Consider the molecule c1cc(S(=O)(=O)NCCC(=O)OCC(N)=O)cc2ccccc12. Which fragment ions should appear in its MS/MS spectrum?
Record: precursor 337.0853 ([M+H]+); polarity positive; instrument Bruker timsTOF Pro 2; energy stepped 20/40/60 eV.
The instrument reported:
over 30%: 127.0550, 220.0443, 191.0165. 5 to 30%: 155.0611, 153.0467, 321.0874, 320.0585, 125.0159, 262.0528. up to 5%: 146.0682, 153.0513.
Collision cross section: 242.5
